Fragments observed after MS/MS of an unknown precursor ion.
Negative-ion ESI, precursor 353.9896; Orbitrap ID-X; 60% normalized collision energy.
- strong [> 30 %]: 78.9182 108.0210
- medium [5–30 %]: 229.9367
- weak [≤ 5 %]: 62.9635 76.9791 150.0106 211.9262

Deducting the [M-H]- adduct from the precursor gives 353.9896 + 1.0073 = 354.9969 Da.
The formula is C14H15BrNO3P (-1.2 ppm, RDBE 8).
Fragment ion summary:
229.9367 C7H6BrNOP-, loss of C7H8O2
211.9262 C7H4BrNP-, loss of C7H10O3
Identification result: 4-methoxyphenyl N-(3-bromophenyl)-P-methylphosphonamidoate (C14H15BrNO3P) with SMILES COc1ccc(OP(C)(=O)Nc2cccc(Br)c2)cc1.
